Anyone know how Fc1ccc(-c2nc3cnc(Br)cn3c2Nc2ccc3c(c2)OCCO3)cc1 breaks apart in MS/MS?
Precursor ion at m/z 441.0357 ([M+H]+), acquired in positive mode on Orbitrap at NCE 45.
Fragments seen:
150.055: 167, 174.950: 36, 183.951: 56, 201.961: 102, 279.988: 1000, 441.035: 27
